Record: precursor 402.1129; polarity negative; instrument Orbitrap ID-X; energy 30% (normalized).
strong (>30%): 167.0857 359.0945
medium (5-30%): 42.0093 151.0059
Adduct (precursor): [M-H]-. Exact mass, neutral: 403.1200. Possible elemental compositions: C22H18ClN5O (+0.5 ppm), C17H23F2N3O2S2 (+0.5 ppm), C17H15F2N7O3 (-0.7 ppm); 79 CHNOPSFCl formulas within 5 ppm. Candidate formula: C22H18ClN5O. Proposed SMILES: O=C(NCc1nnnn1-c1ccc(Cl)cc1)C(c1ccccc1)c1ccccc1.
